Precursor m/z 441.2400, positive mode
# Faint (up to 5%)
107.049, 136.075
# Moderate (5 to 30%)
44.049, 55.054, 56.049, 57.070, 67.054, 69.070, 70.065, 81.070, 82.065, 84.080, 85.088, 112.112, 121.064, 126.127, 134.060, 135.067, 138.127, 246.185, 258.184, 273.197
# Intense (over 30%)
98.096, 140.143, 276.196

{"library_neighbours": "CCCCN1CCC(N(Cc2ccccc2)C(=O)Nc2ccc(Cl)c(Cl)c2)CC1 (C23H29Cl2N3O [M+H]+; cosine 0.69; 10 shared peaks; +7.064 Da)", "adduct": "[M+H]+", "neutral_mass": "440.2345", "formula": "C22H36N2O5S", "fragments": "276.196 C17H26NO2+, 140.143 C9H18N+, 126.127 C8H16N+, 98.096 C6H12N+, 84.080 C5H10N+", "class": "Organic acids and derivatives > Carboxylic acids and derivatives > Amino acids, peptides, and analogues", "smiles": "CCCCS(=O)(=O)NC(Cc1ccc(OCCCCC2CCNCC2)cc1)C(=O)O", "name": "tirofiban", "instrument": "Orbitrap ID-X", "collision_energy": "NCE 60%"}
